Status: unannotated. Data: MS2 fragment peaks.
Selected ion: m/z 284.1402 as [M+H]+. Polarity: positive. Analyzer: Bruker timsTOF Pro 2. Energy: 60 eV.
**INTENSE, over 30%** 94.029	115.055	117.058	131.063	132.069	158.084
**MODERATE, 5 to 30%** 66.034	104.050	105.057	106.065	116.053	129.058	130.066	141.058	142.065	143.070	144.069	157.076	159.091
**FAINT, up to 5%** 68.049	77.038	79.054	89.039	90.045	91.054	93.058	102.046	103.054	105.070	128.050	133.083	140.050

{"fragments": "158.084 C10H10N2+; 144.069 C9H8N2+; 142.065 C10H8N+; 132.069 C8H8N2+; 131.063 C8H7N2+; 117.058 C8H7N+; 115.055 C9H7+; 94.029 C5H4NO+", "formula": "C16H17N3O2", "groups": "amide, methoxy, benzene ring, indole", "smiles": "c1cc(NC(=O)c2ccc[nH]2)cc2ccn(CCOC)c12", "name": "N-[1-(2-methoxyethyl)-1H-indol-5-yl]-1H-pyrrole-2-carboxamide"}
